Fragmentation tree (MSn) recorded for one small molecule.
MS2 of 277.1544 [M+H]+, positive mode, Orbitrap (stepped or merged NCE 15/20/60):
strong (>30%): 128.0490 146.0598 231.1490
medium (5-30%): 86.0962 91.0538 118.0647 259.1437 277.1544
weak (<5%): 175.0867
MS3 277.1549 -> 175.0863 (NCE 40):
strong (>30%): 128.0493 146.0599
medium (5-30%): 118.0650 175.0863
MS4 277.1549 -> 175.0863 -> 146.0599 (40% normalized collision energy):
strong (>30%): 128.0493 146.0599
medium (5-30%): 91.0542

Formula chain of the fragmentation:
C15H21N2O3+ -(C5H10O2)-> C10H11N2O+ -(CH3N)-> C9H8NO+
Give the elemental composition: C15H20N2O3
Structural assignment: CC(C)CC(NC(=O)N1CCc2ccccc21)C(=O)O
What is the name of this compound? (Indoline-1-carbonyl)-L-leucine
